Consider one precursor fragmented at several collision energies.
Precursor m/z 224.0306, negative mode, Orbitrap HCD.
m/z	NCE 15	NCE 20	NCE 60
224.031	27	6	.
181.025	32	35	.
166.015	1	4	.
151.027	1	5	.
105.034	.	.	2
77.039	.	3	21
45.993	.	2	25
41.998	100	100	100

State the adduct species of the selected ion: [M-H]-. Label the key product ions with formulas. 181.025 C7H5N2O4-, 45.993 NO2-, 41.998 CNO-. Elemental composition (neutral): C8H7N3O5. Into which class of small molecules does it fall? Benzene and substituted derivatives / Toluenes. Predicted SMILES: Cc1c(C(N)=O)cc([N+](=O)[O-])cc1[N+](=O)[O-]. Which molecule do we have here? dinitolmide.
